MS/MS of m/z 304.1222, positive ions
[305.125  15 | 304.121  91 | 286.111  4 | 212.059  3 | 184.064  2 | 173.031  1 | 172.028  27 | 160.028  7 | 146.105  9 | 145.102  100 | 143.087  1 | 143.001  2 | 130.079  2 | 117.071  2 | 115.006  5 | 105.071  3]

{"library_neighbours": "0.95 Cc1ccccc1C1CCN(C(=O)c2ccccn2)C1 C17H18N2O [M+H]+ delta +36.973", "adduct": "[M+H]+", "neutral_mass": "303.1138", "formula": "C16H18ClN3O", "fragments": "172.028 C6H7ClN3O+; 160.028 C5H7ClN3O+; 145.102 C11H13+", "groups": "amide; benzene ring; pyrrolidine; pyrazole; aryl chloride", "smiles": "Cc1cccc(C2CCCN2C(=O)Cn2cc(Cl)cn2)c1", "instrument": "Bruker timsTOF Pro 2", "collision_energy": "20 eV", "ccs": "169.8"}
